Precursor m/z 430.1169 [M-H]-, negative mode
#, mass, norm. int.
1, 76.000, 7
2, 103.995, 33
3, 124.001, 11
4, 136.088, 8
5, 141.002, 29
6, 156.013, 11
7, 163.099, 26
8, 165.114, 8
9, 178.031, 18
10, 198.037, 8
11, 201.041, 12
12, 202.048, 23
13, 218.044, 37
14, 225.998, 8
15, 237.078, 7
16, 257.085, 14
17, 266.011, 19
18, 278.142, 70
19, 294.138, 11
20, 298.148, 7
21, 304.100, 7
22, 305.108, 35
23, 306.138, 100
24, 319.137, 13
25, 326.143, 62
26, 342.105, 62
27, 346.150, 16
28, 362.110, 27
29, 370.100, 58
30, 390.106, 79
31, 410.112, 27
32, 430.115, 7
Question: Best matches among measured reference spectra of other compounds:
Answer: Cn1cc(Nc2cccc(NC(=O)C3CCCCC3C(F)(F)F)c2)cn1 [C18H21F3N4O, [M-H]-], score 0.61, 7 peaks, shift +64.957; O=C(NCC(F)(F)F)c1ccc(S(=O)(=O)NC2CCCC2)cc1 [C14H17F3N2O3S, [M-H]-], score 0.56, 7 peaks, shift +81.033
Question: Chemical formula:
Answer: C17H20F3N5O3S
Question: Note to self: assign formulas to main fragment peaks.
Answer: 390.106 C17H17FN5O3S-, 370.100 C17H16N5O3S-, 305.108 C14H17N4O2S-, 141.002 C6H5O2S-, 103.995 C3F2NO-
Question: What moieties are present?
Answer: amide, sulfonamide, benzene ring, piperidine, trifluoromethyl
Question: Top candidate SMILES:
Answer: Cc1nc(C2CCCN(S(=O)(=O)c3ccc(C(=O)NCC(F)(F)F)cc3)C2)n[nH]1
Question: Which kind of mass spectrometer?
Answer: Bruker timsTOF Pro 2
Question: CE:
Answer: 40 eV
Question: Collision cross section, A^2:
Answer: 185.1
